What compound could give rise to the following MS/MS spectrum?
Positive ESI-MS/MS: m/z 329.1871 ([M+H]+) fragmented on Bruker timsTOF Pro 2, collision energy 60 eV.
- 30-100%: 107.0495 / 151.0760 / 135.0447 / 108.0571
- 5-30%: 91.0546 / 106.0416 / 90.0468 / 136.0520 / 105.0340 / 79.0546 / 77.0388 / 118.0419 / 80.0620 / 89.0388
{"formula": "C19H24N2O3", "smiles": "N(CCc1ccccc1)C(=O)N(C)Cc1ccc(OC)c(OC)c1"}
